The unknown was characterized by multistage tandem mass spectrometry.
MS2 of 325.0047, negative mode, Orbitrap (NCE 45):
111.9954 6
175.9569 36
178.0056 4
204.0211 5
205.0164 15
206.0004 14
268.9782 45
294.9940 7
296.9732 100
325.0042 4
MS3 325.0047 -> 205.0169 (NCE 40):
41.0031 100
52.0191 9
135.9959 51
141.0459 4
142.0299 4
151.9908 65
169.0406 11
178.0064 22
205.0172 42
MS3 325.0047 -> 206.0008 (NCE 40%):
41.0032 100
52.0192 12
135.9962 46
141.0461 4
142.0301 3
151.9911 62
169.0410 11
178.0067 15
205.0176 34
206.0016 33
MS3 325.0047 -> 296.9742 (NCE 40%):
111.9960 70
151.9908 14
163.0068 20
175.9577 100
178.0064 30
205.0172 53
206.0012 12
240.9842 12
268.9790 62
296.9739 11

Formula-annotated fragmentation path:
C13H10ClN2O4S- -(C2H4)-> C11H6ClN2O4S-
Ionized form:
[M-H]-
Best-fit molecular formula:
C13H11ClN2O4S
What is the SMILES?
O=S(=O)(Nc1ccc2c(c1)OCCO2)c1ccc(Cl)nc1
